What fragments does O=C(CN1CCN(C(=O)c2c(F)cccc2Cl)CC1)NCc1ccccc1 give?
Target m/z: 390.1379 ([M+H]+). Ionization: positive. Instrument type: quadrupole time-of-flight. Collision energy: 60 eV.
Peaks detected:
108.9845 (20), 128.9911 (91), 156.9858 (999), 226.0443 (55)
Ion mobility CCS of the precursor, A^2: 199.7
